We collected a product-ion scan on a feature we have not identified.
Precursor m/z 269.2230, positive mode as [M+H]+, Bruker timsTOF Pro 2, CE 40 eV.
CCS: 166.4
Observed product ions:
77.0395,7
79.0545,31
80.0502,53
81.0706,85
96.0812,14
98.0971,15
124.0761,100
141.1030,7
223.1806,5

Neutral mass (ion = [M+H]+): 269.2230 - 1.0073 = 268.2157 Da.
Formula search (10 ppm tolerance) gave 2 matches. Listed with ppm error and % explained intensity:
C15H28N2O2 +2.4 ppm, 98%
C8H25FN8O +8.2 ppm, 4%
Formula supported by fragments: C15H28N2O2, +2.4 ppm, RDBE 3.
Given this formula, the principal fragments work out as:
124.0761 C7H10NO+, loss of C8H19NO
98.0971 C6H12N+, loss of C9H17NO2
81.0706 C6H9+, loss of C9H20N2O2
80.0502 C5H6N+, loss of C10H23NO2
79.0545 C6H7+, loss of C9H22N2O2
This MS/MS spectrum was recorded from CCOC(CCNC(=O)N1CC2CCC1C2)C(C)C, which has the formula C15H28N2O2.
A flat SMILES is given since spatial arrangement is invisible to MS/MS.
